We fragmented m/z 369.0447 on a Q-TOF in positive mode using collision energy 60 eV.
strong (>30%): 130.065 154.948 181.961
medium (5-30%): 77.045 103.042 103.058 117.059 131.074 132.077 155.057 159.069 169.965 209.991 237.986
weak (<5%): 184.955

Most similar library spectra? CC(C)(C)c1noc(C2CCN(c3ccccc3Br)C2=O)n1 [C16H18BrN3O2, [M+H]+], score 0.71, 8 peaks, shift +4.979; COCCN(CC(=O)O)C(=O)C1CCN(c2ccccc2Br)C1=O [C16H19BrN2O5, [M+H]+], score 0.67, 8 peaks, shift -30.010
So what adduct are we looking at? [M+H]+
What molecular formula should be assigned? C15H17BrN2O4
Which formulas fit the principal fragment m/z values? 237.986 C10H9BrNO+; 181.961 C7H5BrN+; 159.069 C10H9NO+; 131.074 C9H9N+; 130.065 C9H8N+
Which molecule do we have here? 2-{1-[1-(3-bromophenyl)-2-oxopyrrolidin-3-yl]-N-methylformamido}propanoic acid
Tentative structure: CC(C(=O)O)N(C)C(=O)C1CCN(c2cccc(Br)c2)C1=O
